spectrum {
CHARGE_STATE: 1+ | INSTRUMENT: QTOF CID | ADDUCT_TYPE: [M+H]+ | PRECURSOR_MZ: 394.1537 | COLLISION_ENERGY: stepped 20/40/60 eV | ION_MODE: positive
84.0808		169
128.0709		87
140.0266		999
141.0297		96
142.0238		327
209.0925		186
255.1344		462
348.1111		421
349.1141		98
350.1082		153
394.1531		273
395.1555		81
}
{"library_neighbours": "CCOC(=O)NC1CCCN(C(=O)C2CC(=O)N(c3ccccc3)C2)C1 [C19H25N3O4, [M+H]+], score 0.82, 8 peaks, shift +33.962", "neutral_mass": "393.1455", "formula": "C19H24ClN3O4", "precursor_ion": "C19H25ClN3O4+", "fragments": "348.1111 C17H19ClN3O3+, 255.1344 C12H19N2O4+, 140.0266 C7H7ClN+", "smiles": "CCOC(=O)NC1CCCN(C(=O)C2CC(=O)N(c3ccc(Cl)cc3)C2)C1"}
